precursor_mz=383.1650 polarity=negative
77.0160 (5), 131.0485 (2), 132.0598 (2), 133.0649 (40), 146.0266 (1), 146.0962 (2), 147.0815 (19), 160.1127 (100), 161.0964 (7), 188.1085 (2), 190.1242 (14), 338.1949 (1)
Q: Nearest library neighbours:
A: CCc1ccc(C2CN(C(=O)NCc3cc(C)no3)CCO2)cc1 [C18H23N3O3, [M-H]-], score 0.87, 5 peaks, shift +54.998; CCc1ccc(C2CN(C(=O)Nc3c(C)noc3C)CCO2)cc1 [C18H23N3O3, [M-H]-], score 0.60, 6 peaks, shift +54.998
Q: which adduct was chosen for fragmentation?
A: [M+HCOO]-
Q: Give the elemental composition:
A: C17H26N2O3S
Q: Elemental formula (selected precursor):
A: C18H27N2O5S-
Q: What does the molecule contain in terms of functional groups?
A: urea; benzene ring; morpholine
Q: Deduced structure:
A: CCc1ccc(C2CN(C(=O)NC(C)CS(C)=O)CCO2)cc1
Q: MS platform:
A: Bruker timsTOF Pro 2
Q: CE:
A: 40 eV
Q: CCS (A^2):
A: 197.8
